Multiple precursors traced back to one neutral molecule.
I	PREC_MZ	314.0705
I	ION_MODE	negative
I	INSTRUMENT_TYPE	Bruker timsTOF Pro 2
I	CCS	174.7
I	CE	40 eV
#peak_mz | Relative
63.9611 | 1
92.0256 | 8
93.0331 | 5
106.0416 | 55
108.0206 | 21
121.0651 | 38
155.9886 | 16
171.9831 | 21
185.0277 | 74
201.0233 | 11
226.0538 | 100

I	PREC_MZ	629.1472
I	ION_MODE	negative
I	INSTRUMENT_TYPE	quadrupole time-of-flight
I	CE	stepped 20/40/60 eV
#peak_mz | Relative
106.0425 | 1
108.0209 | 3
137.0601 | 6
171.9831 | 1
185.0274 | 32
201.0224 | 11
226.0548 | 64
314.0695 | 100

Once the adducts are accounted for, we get 315.0778 from 314.0705 as [M-H]-; 315.0772 from 629.1472 as [2M-H]-.
Q: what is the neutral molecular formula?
C13H17NO6S
Identify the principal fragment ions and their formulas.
from the [M-H]- precursor, 226.0538 C10H12NO3S-; 185.0277 C8H9O3S-; 155.9886 C6H4O3S-; 121.0651 C8H9O-; 106.0416 C7H6O-
Assigned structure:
CCOc1ccc(S(=O)(=O)N2CCOCC2C(=O)O)cc1
